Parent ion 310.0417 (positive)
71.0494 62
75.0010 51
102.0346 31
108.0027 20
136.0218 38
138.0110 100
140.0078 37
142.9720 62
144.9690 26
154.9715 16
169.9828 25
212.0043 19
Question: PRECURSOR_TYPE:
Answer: [M+H]+
Question: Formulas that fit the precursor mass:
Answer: C13H12ClN3O2S (+1.8 ppm), C9H10F3N5S2 (+4.7 ppm), C10H11Cl2F2N5 (-5.0 ppm); 71 CHNOPSFCl formulas within 10 ppm
Question: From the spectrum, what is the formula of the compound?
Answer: C13H12ClN3O2S
Question: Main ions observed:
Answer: 212.0043 C8H7ClN3S+, 71.0494 C4H7O+
Question: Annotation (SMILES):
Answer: O=C(Nc1nsc(-c2ccccc2Cl)n1)C1CCCO1
Question: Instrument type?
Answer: Bruker timsTOF Pro 2
Question: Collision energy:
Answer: 60 eV
Question: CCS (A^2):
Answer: 164.9
